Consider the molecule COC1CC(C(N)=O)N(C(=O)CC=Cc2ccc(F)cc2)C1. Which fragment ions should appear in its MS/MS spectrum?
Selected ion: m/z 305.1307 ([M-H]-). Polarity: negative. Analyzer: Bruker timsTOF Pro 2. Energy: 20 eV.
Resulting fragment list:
Peak m/z | 111.0567 | 135.0613 | 143.0822 | 161.0410 | 169.0617 | 230.0985 | 273.1059 | 305.1318
RA | 16 | 32 | 64 | 100 | 12 | 4 | 10 | 23
Collision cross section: 178.2
